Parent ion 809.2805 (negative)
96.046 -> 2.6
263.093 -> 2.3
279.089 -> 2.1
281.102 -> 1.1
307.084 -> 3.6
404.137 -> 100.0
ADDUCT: [2M-H]-
FORMULA: C21H19N5O4
PRECURSOR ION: C42H37N10O8-
FRAGMENTS: 404.137 C21H18N5O4-, 307.084 C16H11N4O3-
NAME: N-[(furan-2-yl)methyl]-2-[(3-{1-methyl-2-oxo-1H,2H,3H-imidazo[4,5-b]pyridin-6-yl}phenyl)formamido]acetamide
SMILES: Cn1c(=O)[nH]c2ncc(-c3cccc(C(=O)NCC(=O)NCc4ccco4)c3)cc21
INSTRUMENT: Bruker timsTOF Pro 2
COLLISION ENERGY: 60 eV
CCS: 272.9
